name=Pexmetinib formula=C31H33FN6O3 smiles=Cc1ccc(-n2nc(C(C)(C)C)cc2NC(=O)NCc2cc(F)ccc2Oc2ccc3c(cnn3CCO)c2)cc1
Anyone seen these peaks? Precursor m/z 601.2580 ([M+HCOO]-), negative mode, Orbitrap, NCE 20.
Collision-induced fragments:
strong (>30%): 228.1500 [C14H18N3-] 555.2508 [C31H32FN6O3-]
medium (5-30%): 326.0940
weak (<5%): 555.1514
